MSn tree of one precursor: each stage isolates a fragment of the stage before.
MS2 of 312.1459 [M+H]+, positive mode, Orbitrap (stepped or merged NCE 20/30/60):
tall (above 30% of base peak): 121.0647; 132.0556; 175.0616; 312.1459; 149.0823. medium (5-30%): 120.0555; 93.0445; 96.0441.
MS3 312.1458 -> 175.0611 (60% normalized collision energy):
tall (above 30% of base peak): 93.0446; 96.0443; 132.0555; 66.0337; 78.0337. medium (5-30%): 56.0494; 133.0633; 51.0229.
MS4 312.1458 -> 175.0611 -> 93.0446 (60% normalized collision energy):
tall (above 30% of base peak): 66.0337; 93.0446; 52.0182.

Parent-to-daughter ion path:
C16H18N5O2+ -(C8H11NO)-> C8H7N4O+
Question: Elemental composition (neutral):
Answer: C16H17N5O2
Question: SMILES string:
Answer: COc1ccc(CNC(=O)NCc2nnc3ccccn23)cc1
